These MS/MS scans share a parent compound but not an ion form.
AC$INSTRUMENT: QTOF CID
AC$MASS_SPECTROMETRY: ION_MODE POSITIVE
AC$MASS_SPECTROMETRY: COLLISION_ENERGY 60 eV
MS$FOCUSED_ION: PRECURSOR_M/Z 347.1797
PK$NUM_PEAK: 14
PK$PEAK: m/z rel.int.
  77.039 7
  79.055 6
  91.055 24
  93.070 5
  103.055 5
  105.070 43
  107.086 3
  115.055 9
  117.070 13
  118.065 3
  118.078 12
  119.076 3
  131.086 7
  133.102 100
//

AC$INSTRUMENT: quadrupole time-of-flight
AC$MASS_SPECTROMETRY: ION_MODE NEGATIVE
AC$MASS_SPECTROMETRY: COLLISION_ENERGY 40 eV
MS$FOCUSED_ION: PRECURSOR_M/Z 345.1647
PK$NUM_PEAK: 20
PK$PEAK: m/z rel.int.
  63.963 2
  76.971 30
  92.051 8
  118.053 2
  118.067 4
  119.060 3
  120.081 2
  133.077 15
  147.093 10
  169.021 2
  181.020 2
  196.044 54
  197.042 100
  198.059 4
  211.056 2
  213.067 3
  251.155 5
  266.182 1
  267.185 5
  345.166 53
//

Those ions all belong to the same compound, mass 346.1724 from 347.1797 as [M+H]+; 346.1720 from 345.1647 as [M-H]-.
{"formula": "C19H26N2O2S", "fragments": "from the [M+H]+ precursor, 133.102 C10H13+; 118.078 C9H10+; 117.070 C9H9+; 105.070 C8H9+; 91.055 C7H7+", "smiles": "Cc1cc(C)c(CNC(C)c2cccc(NS(C)(=O)=O)c2)cc1C", "name": "N-[3-(1-{[(2,4,5-trimethylphenyl)methyl]amino}ethyl)phenyl]methanesulfonamide"}
